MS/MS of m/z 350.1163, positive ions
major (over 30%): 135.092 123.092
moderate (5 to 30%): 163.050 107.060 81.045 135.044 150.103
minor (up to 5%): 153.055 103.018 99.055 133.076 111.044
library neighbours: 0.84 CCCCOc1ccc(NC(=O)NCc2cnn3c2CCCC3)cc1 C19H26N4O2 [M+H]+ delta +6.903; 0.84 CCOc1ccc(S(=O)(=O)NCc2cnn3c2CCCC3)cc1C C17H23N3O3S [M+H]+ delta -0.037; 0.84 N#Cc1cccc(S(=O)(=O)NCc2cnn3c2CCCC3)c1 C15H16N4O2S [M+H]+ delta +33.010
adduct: [M+H]+
candidate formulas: C16H19N3O4S (-1.7 ppm), C14H13F2N7O2 (-2.5 ppm), C18H20ClNO4 (+2.7 ppm), C15H22F2NO2PS (+3.8 ppm), C20H11N7 (+4.1 ppm); 42 CHNOPSFCl formulas within 5 ppm
formula: C16H19N3O4S
fragments: 135.092 C8H11N2+; 135.044 C8H7O2+; 123.092 C7H11N2+; 107.060 C6H7N2+; 81.045 C4H5N2+
rdbe: 9
smiles: COC(=O)c1ccc(S(=O)(=O)NCc2cnn3c2CCCC3)cc1
instrument: Orbitrap ID-X
collision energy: NCE 60%
